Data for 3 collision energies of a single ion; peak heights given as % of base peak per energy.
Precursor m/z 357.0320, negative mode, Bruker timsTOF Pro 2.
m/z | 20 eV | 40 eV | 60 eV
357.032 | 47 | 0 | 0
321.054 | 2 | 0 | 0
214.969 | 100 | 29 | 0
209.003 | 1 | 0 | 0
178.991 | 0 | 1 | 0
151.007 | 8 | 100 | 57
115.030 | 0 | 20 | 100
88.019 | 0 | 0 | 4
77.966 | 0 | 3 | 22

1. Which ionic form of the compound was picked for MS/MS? [M-H]-
2. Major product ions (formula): 214.969 C7H4ClN2O2S-, 77.966 NO2S-
3. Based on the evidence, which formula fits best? C14H15ClN2O5S
4. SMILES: N#Cc1ccc(S(=O)(=O)NCC2(C(=O)O)CCOCC2)c(Cl)c1
